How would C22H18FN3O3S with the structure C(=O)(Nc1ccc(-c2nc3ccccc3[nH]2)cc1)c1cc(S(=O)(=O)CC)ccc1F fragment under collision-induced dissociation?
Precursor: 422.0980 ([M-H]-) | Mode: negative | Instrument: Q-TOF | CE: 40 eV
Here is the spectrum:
pk 234.067 1.000,
pk 330.105 0.470,
pk 187.023 0.249,
pk 329.096 0.131,
pk 309.090 0.108,
pk 310.097 0.088,
pk 301.101 0.069,
pk 207.080 0.066
